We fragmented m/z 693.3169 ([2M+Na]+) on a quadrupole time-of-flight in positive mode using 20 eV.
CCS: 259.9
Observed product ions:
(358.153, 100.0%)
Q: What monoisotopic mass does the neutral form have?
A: 335.1634
Q: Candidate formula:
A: C20H21N3O2
Q: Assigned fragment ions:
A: 358.153 C20H21N3NaO2+
